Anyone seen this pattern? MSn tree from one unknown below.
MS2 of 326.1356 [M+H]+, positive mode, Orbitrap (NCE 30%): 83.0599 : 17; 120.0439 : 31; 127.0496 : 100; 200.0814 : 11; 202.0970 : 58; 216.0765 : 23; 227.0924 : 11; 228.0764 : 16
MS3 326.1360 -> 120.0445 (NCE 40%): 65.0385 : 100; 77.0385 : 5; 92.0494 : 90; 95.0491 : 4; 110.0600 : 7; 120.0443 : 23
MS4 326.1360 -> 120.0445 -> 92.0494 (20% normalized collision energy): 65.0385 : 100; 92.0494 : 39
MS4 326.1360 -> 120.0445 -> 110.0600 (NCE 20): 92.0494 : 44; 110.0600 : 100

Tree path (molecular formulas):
C15H16N7O2+ -(C8H10N6O)-> C7H6NO+ -(CO)-> C6H6N+
formula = C15H15N7O2
smiles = Cn1ccnc1C(=O)c1ccc(NC(=O)CCn2cnnn2)cc1
